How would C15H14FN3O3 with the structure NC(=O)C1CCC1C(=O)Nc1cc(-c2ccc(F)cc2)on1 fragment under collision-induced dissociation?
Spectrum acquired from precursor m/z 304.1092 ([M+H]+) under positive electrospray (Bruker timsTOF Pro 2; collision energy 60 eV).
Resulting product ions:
major, above 30% of base peak:
95.030 [C6H4F+], 109.046 [C7H6F+], 123.025, 124.056, 134.041 [C8H5FN+]
moderate, 5-30%:
70.065 [C4H8N+], 75.023 [C6H3+], 81.034 [C5H5O+], 83.029, 97.046 [C6H6F+], 98.061 [C5H8NO+], 107.030, 122.041, 136.056 [C8H7FN+], 146.040 [C9H5FN+], 148.057
CCS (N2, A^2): 168.5
